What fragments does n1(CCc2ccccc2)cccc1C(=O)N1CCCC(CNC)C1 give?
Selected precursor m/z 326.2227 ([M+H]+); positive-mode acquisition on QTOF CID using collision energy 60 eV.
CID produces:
{(77.0392,15) [C6H5+]; (79.0547,14) [C6H7+]; (80.0499,7) [C5H6N+]; (96.0812,6) [C6H10N+]; (103.0548,24) [C8H7+]; (105.0704,100) [C8H9+]; (131.0500,17); (153.0701,6) [C12H9+]; (154.0671,6); (168.0814,20) [C12H10N+]; (170.0973,11) [C12H12N+]; (180.0815,16) [C13H10N+]}
